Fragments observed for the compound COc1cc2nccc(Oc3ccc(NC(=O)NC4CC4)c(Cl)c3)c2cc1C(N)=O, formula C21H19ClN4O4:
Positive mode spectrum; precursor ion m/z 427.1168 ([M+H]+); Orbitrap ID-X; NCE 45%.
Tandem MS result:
LARGE (> 30 %) at m/z 370.0590 [C18H13ClN3O4+].
MEDIUM (5–30 %) at m/z 344.0796 [C17H15ClN3O3+].
SMALL (≤ 5 %) at m/z 312.0303 / 338.0327 [C17H9ClN3O3+].
